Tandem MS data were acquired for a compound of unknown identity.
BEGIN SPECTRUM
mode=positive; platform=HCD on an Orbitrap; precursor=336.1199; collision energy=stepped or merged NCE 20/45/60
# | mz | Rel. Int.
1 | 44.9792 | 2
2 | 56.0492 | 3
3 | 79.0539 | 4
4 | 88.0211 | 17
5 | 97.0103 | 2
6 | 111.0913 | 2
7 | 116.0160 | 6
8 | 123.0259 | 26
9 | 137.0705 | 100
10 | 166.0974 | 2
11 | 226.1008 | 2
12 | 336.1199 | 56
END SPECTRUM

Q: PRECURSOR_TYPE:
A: [M+H]+
Q: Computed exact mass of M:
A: 335.1126
Q: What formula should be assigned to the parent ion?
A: C16H22N3OS2+
Q: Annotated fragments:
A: 137.0705 C7H9N2O+, 123.0259 C7H7S+, 88.0211 C3H6NS+
Q: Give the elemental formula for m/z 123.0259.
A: C7H7S+
Q: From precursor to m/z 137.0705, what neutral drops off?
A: C9H13NS2
Q: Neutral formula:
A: C16H21N3OS2
Q: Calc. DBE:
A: 8
Q: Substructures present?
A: amide, thioether, thiophene, pyrazole
Q: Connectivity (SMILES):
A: Cc1nn(C)c(C)c1C(=O)N1CCSC(c2cccs2)CC1
